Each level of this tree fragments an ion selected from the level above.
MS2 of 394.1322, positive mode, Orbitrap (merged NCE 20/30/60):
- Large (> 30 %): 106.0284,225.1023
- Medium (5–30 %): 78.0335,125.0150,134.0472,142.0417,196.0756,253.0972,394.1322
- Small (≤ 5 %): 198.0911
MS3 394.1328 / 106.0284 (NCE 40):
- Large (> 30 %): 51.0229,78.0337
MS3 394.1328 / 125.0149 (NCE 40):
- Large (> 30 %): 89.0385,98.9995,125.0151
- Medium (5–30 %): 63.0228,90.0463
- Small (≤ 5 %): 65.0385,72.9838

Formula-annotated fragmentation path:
C22H21ClN3O2+, minus C16H17ClN2O gives C6H4NO+
C22H21ClN3O2+, minus C15H15N3O2 gives C7H6Cl+
Precursor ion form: [M+H]+. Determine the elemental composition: C22H20ClN3O2. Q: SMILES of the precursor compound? O=C(NC(Cc1ccccc1)C(=O)NCc1ccccc1Cl)c1cccnc1.
